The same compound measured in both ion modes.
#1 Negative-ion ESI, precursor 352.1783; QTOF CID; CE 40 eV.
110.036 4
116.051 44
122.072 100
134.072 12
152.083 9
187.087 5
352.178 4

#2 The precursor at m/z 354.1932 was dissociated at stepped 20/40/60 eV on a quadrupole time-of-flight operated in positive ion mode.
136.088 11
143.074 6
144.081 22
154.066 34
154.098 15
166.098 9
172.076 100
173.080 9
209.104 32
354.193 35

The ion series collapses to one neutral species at 353.1856 from 352.1783 as [M-H]-; 353.1859 from 354.1932 as [M+H]+.
{"formula": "C19H23N5O2", "fragments": "from the [M+H]+ precursor, 209.104 C9H13N4O2+, 172.076 C11H10NO+, 154.098 C7H12N3O+, 154.066 C11H8N+, 144.081 C10H10N+", "smiles": "CCn1c(C(=O)NCC2CCOC2c2nnc(C)[nH]2)cc2ccccc21"}
